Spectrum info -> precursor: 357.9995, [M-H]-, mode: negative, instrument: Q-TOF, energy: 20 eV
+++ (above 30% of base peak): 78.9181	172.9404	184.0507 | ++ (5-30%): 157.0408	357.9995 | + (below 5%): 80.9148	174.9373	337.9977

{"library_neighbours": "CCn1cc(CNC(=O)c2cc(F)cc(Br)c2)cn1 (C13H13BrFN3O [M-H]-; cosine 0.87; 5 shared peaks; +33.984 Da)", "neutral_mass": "359.0070", "formula": "C16H11BrFN3O", "fragments": "184.0507 C10H6N3O-, 172.9404 C6H3BrF-, 78.9181 Br-", "groups": "amide; benzene ring; pyrazole; aryl fluoride; aryl bromide", "smiles": "c1ccc(Br)c(C(=O)Nc2cnn(-c3ccccc3)c2)c1F", "name": "2-bromo-6-fluoro-N-(1-phenyl-1H-pyrazol-4-yl)benzamide"}
